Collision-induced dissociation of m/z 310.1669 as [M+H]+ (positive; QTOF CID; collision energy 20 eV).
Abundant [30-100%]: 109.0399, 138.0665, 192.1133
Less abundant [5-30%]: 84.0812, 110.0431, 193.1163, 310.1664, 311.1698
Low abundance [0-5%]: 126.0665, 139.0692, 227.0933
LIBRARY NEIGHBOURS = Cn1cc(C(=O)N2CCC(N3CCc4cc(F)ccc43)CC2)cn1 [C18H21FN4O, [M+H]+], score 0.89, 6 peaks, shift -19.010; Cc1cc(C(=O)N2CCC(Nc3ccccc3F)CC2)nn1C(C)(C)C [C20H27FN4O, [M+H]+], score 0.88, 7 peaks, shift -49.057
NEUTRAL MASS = 309.1590
CANDIDATE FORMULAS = C17H19N5O (+2.1 ppm), C13H27NO5S (-4.4 ppm), C12H25FN3O3P (-6.9 ppm); 22 CHNOPSFCl formulas within 10 ppm
FORMULA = C17H19N5O
FRAGMENTS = 192.1133 C10H14N3O+, 138.0665 C6H8N3O+, 126.0665 C5H8N3O+, 109.0399 C5H5N2O+, 84.0812 C5H10N+
SMILES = Cn1ccc(C(=O)N2CCC(Nc3ccccc3C#N)CC2)n1
NAME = 2-{[1-(1-methyl-1H-pyrazole-3-carbonyl)piperidin-4-yl]amino}benzonitrile
